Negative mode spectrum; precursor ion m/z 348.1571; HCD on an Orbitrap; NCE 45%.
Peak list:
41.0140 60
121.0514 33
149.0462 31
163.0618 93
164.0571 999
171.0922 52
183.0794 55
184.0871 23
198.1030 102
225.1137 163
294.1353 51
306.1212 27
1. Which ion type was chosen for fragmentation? [M-H]-
2. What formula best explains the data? C18H19N7O
3. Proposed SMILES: Cc1ccc(C)c(-n2ncc(Nc3nc4c(cnn4C)c(=O)[nH]3)c2C)c1
